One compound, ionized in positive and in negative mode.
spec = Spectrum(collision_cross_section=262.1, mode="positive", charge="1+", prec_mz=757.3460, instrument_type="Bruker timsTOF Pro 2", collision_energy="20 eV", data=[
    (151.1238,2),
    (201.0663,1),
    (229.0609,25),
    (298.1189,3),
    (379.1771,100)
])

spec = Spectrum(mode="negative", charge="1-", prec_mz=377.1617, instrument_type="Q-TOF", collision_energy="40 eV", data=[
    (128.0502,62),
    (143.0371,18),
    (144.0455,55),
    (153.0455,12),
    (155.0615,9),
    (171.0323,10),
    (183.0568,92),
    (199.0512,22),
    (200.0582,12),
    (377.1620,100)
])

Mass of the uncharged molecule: 378.1694 from 757.3460 as [2M+H]+; 378.1690 from 377.1617 as [M-H]-.
- Assigned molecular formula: C21H22N4O3
- Identify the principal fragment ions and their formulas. from the [M-H]- precursor, 199.0512 C11H7N2O2-; 183.0568 C11H7N2O-; 153.0455 C10H5N2-; 144.0455 C9H6NO-; 128.0502 C9H6N-
- Name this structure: 4-hydroxy-N-{2-[2-(1-methyl-1H-pyrrol-2-yl)pyrrolidin-1-yl]-2-oxoethyl}quinoline-3-carboxamide
- SMILES: Cn1cccc1C1CCCN1C(=O)CNC(=O)c1cnc2ccccc2c1O
